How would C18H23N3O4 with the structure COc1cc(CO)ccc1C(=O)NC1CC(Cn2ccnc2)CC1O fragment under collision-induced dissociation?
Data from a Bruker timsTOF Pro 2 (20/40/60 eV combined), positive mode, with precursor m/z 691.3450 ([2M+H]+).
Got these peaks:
strong (>30%): 346.176 [C18H24N3O4+]
medium (5-30%): 165.056 [C9H9O3+]
weak (<5%): 182.083 [C9H12NO3+] 278.137 [C15H20NO4+] 215.081
